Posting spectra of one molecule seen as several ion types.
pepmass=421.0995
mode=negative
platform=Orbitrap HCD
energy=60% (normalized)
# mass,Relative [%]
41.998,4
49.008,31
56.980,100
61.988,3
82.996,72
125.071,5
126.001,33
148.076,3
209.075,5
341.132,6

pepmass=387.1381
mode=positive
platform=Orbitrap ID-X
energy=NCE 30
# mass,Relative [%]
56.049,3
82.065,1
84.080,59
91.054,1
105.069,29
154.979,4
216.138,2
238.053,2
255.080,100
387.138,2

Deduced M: 386.1301 from 421.0995 as [M+Cl]-, 386.1308 from 387.1381 as [M+H]+.
Which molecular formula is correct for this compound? C20H22N2O4S. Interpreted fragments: from the [M+H]+ precursor, 255.080 C11H15N2O3S+; 154.979 C6H3O3S+; 105.069 C8H9+; 84.080 C5H10N+; 56.049 C3H6N+. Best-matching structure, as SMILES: O=C(O)c1ccc(C(=O)NC2CCN(C(=O)CCc3ccccc3)CC2)s1. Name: 5-{[1-(3-phenylpropanoyl)piperidin-4-yl]carbamoyl}thiophene-2-carboxylic acid.
